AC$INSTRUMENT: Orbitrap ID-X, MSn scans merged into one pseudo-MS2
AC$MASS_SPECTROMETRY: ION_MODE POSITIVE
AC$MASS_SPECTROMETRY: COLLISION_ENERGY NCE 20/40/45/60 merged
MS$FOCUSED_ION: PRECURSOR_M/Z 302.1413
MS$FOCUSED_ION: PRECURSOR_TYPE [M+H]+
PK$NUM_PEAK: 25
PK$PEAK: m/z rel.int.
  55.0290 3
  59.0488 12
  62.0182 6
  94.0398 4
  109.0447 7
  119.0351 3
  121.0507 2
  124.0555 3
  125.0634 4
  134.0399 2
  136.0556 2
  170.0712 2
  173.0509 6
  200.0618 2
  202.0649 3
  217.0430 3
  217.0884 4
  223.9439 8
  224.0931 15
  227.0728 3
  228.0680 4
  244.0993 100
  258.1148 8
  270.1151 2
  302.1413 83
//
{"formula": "C15H16FN5O", "precursor_ion": "C15H17FN5O+", "fragments": "244.0993 C12H11FN5+; 224.0931 C12H10N5+; 59.0488 C3H7O+", "smiles": "COCCn1cnc2c(Nc3cc(F)ccc3C)ncnc21", "name": "N-(5-fluoro-2-methylphenyl)-9-(2-methoxyethyl)-9H-purin-6-amine"}
